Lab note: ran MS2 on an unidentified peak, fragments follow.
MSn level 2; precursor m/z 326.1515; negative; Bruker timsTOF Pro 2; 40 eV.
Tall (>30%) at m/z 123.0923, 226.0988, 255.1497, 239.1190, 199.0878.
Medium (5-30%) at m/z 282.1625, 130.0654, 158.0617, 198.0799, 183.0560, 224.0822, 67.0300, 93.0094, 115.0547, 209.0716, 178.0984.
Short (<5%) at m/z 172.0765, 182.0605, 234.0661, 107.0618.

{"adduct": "[M-H]-", "formula": "C18H21N3O3", "smiles": "CC(C)(C)n1cc(C(=O)N2Cc3ccccc3CC2C(=O)O)cn1"}
